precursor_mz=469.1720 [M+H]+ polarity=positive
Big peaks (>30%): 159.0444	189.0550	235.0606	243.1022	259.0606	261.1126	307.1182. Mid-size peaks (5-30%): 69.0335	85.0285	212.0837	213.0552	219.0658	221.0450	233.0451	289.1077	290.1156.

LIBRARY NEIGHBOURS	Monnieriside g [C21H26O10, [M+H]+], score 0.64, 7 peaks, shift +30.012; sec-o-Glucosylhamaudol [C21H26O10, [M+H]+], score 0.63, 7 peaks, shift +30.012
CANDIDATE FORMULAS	C13H30F2N6O6S2 (+2.3 ppm), C22H19F3N8O (+2.8 ppm), C22H28O11 (+3.3 ppm); 155 CHNOPSFCl formulas within 5 ppm
FORMULA	C22H28O11
PRECURSOR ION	C22H29O11+
FRAGMENTS	307.1182 C16H19O6+; 259.0606 C14H11O5+; 235.0606 C12H11O5+; 189.0550 C11H9O3+; 159.0444 C10H7O2+
CLASS	Organoheterocyclic compounds > Benzopyrans > 1-benzopyrans
NP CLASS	Polyketides > Chromanes > Chromones
SMILES	COc1c2c(cc3oc(COC4OC(CO)C(O)C(O)C4O)cc(=O)c13)OC(C(C)(C)O)C2
NAME	Prim-O-glucosylcimifugin
REPORTED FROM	Saposhnikovia divaricata
INSTRUMENT	Orbitrap ID-X
COLLISION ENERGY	60% (normalized)
